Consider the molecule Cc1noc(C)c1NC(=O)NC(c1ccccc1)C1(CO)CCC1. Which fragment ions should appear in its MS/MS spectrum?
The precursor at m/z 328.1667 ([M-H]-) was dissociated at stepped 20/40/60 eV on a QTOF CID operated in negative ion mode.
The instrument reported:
216.1034: 100% | 83.0509: 77% | 287.1395: 12% | 111.0575: 5% | 328.1657: 4%
CCS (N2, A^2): 183.0
